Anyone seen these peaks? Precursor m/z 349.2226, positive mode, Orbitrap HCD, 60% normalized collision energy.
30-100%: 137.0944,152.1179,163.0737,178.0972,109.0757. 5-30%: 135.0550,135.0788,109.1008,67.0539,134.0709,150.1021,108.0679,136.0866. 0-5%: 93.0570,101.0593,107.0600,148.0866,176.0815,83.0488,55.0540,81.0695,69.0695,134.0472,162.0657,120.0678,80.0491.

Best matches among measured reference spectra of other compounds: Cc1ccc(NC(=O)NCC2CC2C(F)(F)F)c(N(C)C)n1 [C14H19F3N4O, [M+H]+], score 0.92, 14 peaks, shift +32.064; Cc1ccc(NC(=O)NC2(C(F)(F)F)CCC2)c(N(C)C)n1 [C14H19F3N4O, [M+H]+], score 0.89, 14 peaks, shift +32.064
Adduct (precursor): [M+H]+
How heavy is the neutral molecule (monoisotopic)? 348.2161
Predicted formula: C18H28N4O3
Peak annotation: 163.0737 C8H9N3O+, 152.1179 C8H14N3+, 137.0944 C7H11N3+
Which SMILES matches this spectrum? Cc1ccc(NC(=O)NC(C)C2CC(C(=O)O)C2(C)C)c(N(C)C)n1
